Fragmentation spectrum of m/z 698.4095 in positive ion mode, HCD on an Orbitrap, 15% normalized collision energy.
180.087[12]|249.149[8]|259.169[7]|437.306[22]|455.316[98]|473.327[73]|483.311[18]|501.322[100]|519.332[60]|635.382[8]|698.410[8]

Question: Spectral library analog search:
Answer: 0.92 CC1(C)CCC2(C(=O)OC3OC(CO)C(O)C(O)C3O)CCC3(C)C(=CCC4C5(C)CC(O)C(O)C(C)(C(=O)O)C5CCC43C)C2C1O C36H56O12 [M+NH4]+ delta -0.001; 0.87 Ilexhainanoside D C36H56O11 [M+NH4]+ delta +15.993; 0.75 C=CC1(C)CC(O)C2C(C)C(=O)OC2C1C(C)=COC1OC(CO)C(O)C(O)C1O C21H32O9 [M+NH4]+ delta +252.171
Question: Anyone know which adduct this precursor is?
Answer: [M+NH4]+
Question: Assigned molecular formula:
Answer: C36H56O12
Question: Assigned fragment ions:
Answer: 519.332 C30H47O7+, 501.322 C30H45O6+, 483.311 C30H43O5+, 473.327 C29H45O5+, 455.316 C29H43O4+, 437.306 C29H41O3+, 259.169 C17H23O2+, 249.149 C15H21O3+
Question: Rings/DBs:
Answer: 9
Question: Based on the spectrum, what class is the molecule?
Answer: Terpene glycosides
Question: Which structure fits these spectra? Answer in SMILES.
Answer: CC1CCC2(C(=O)OC3OC(CO)C(O)C(O)C3O)CCC3(C)C(=CCC4C5(C)CC(O)C(O)C(C)(C(=O)O)C5CCC43C)C2C1(C)O
Question: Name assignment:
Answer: Suavissimoside R1
